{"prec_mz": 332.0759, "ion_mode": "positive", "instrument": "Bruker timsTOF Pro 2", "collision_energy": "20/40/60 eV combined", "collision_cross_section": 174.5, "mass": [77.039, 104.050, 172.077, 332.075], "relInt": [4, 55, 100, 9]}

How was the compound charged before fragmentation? [M+H]+. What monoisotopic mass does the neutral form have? 331.0678. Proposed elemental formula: C17H14FNO3S. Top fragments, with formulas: 77.039 C6H5+. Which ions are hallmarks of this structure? 77.039 = phenyl. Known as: 4-[(4-fluorobenzenesulfonyl)methyl]-5-methyl-2-phenyl-1,3-oxazole. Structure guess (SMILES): Cc1oc(-c2ccccc2)nc1CS(=O)(=O)c1ccc(F)cc1.
